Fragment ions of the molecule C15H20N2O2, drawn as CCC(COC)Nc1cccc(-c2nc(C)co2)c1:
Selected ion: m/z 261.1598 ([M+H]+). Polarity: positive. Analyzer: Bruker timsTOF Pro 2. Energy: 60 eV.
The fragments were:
> 77.0391/40
> 89.0391/47
> 92.0497/27
> 104.0499/26
> 106.0657/31
> 117.0582/29
> 119.0610/34
> 130.0659/100
> 143.0607/49
> 145.0770/39
> 158.0612/27
> 199.0868/49
CCS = 163.8
